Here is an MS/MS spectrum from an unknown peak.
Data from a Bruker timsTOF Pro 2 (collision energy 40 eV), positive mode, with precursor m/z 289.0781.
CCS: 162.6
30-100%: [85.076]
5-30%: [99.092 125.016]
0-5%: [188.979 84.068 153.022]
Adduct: [M+H]+
Fragments: 125.016 C7H6Cl+, 99.092 C5H11N2+, 85.076 C4H9N2+
Diagnostic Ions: 125.016 = chlorobenzyl
Formula: C12H17ClN2O2S
Rdbe: 5
Smiles: Cc1ccc(S(=O)(=O)N2CCNC(C)C2)c(Cl)c1
